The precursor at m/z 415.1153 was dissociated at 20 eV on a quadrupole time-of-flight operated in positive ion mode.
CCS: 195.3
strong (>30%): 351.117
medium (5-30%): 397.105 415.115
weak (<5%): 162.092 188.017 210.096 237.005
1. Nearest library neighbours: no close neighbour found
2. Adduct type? [M+H]+
3. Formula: C21H22N2O3S2
4. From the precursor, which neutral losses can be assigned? H2O (water) to 397.105
5. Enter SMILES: N(CC)C(=O)c1cccc(CNC(=O)c2sc3ccccc3c2CS(C)=O)c1
